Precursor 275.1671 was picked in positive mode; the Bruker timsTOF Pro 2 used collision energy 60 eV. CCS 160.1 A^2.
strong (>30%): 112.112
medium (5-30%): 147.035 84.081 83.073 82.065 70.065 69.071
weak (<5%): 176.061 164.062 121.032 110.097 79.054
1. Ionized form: [M+H]+
2. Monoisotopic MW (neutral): 274.1594
3. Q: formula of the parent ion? C15H20FN4+
4. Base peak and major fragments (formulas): 147.035 C8H4FN2+, 112.112 C7H14N+, 84.081 C5H10N+, 83.073 C5H9N+, 82.065 C5H8N+
5. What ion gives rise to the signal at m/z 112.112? C7H14N+
6. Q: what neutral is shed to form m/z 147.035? C7H16N2
7. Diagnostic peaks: 84.081 = tetrahydropyridinium (piperidine type)
8. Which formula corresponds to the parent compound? C15H19FN4
9. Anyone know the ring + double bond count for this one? 8
10. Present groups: tertiary amine, aniline nitrogen, benzene ring, piperidine, pyrimidine, aryl fluoride
11. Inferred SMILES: CN1CCC(CNc2ncnc3cccc(F)c23)CC1
